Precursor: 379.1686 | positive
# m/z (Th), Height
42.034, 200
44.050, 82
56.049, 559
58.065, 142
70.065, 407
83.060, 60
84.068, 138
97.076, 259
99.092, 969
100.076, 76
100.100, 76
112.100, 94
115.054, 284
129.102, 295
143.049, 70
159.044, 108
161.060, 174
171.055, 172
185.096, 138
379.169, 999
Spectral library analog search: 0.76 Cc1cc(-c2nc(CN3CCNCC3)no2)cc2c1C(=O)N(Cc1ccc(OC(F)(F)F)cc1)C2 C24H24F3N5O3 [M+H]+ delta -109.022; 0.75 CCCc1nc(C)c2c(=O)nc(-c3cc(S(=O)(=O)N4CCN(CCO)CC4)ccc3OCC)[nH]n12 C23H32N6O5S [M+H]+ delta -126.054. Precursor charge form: [M+H]+. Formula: C19H26N2O4S. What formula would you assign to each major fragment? 99.092 C5H11N2+, 70.065 C4H8N+, 56.049 C3H6N+. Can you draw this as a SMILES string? CCCOc1ccc2cc(S(=O)(=O)N3CCN(CCO)CC3)ccc2c1. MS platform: Orbitrap ID-X, MSn scans merged into one pseudo-MS2. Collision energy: stepped or merged NCE 20/40/45/60.
